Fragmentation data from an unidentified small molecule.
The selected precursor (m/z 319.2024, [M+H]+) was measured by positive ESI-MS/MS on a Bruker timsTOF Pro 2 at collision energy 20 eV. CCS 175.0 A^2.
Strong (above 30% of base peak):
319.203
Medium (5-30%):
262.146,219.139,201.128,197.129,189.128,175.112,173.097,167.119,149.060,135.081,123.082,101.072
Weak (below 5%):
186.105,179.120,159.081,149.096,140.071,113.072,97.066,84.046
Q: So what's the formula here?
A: C18H26N2O3
Q: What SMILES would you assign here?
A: COc1ccc(C)cc1C1(CNC(=O)N2CCC2)CCOCC1
